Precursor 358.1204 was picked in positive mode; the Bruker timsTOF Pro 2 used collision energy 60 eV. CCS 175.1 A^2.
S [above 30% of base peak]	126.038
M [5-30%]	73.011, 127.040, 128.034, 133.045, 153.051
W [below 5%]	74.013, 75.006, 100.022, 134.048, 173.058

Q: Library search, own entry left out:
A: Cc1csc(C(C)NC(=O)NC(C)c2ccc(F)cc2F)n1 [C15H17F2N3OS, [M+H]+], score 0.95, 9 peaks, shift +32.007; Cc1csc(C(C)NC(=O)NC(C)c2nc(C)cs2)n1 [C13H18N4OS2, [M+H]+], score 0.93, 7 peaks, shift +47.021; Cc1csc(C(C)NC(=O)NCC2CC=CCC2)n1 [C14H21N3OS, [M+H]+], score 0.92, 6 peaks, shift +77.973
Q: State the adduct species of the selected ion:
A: [M+H]+
Q: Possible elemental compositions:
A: C16H18F3N3OS (+2.4 ppm), C14H20F4NO3P (+4.0 ppm), C21H18ClF2N (+9.9 ppm); 89 CHNOPSFCl formulas within 10 ppm
Q: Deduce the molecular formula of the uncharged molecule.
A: C16H18F3N3OS
Q: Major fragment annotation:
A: 153.051 C9H7F2+; 133.045 C9H6F+; 126.038 C6H8NS+; 100.022 C4H6NS+
Q: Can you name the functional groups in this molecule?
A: urea, benzene ring, thiazole, trifluoromethyl
Q: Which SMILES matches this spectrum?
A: Cc1csc(C(C)NC(=O)NCc2ccccc2CC(F)(F)F)n1
